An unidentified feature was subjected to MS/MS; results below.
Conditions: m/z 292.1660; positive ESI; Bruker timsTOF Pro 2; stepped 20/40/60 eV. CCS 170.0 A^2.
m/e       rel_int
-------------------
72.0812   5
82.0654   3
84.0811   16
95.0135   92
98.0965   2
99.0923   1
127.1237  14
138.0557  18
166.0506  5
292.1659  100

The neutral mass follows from [M+H]+ as 292.1660 - 1.0073 = 291.1587 Da.
Neutral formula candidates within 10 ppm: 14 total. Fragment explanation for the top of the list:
C8H21N9OS -0.9 ppm, 100%
C15H21N3O3 +1.5 ppm, 100%
C10H22ClN7O +4.4 ppm, 100%
C9H22N7O2P +5.0 ppm, 100%
Tied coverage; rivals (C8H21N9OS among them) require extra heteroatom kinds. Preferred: C15H21N3O3, +1.5 ppm, RDBE 7.
Can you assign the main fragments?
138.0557 C7H8NO2+, loss of C8H14N2O
127.1237 C7H15N2+, loss of C8H7NO3
95.0135 C5H3O2+, loss of C10H19N3O
84.0811 C5H10N+, loss of C10H12N2O3; tetrahydropyridinium (piperidine type)
72.0812 C4H10N+, loss of C11H12N2O3
Hence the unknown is CC(NC(=O)c1ccoc1)C(=O)N1CCN2CCC1CC2, corresponding to C15H21N3O3.
